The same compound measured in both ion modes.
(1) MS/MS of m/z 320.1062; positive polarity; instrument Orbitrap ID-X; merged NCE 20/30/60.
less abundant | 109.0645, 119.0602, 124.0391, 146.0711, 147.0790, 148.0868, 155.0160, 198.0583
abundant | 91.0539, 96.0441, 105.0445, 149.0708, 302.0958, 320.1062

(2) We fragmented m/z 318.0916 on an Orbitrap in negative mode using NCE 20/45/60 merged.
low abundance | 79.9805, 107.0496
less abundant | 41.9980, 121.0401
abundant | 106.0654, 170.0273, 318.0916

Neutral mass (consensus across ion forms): 319.0989 from 320.1062 as [M+H]+; 319.0989 from 318.0916 as [M-H]-
Q: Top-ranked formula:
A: C15H17N3O3S
Q: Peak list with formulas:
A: from the [M-H]- precursor, 170.0273 C7H8NO2S-, 121.0401 C6H5N2O-, 79.9805 H2NO2S-, 41.9980 CNO-
Q: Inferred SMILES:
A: Cc1ccc(S(=O)(=O)NCCNC(=O)c2ccccn2)cc1
